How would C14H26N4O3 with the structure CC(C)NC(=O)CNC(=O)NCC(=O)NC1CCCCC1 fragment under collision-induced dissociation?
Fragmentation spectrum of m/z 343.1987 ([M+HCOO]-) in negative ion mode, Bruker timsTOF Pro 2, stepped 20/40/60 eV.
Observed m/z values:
115.0870 19 "C5H11N2O-"
141.0666 27 "C6H9N2O2-"
155.1188 46 "C8H15N2O-"
181.0981 27 "C9H13N2O2-"
297.1933 100 "C14H25N4O3-"
